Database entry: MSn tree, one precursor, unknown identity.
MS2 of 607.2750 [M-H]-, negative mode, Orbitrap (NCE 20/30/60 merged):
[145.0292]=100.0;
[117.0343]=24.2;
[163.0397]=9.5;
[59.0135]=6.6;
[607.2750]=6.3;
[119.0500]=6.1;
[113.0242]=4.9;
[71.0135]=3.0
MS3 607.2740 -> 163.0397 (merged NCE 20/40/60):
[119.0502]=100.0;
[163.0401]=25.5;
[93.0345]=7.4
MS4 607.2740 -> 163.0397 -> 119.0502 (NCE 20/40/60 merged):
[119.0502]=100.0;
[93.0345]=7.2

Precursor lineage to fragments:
C31H43O12- -(C22H36O9)-> C9H7O3- -(CO2)-> C8H7O-
- Molecular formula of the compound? C31H44O12
- Structure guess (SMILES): CC(C)=CCCC(C)=CCOC1OC(CO)C(OC(=O)C=Cc2ccc(O)cc2)C(OC2OC(C)C(O)C(O)C2O)C1O
- Molecule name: ligurobustoside C
